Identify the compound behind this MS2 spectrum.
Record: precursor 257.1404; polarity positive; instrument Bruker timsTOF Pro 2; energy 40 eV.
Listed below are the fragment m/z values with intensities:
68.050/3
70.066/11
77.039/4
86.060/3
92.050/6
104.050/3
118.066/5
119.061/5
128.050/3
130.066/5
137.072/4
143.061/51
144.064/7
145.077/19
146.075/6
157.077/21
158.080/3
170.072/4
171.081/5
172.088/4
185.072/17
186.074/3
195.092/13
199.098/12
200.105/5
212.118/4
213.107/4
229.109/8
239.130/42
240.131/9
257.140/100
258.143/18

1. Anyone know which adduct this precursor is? [M+H]+
2. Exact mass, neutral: 256.1324
3. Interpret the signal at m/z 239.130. C14H15N4+
4. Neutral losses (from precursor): H2O (water) to 239.130
5. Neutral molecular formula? C14H16N4O
6. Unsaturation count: 9
7. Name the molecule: (3S)-1-[6-(phenylamino)pyrimidin-4-yl]pyrrolidin-3-ol
8. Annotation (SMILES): OC1CCN(c2cc(Nc3ccccc3)ncn2)C1
